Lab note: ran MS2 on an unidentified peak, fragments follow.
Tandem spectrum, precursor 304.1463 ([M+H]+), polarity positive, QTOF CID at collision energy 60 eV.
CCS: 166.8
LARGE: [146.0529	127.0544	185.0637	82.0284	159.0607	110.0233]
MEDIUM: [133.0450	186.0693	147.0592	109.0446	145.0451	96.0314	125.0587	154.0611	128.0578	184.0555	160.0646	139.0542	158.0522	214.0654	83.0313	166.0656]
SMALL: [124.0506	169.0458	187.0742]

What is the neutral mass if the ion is [M+H]+? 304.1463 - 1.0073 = 303.1390 Da.
Taking C16H18FN3O2 from the 27 candidates at 10 ppm (+2.4 ppm error, RDBE 9).
Subformula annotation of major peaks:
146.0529 C10H7F+, loss of C6H12N3O2
133.0450 C9H6F+, loss of C7H13N3O2
127.0544 C10H7+, loss of C6H12FN3O2
109.0446 C7H6F+, loss of C9H13N3O2; fluorobenzyl
82.0284 C4H4NO+, loss of C12H15FN2O
Verdict: C1(c2ccc(F)cc2)CC(O)CN1c1cc(OCC)ncn1 (formula C16H18FN3O2).
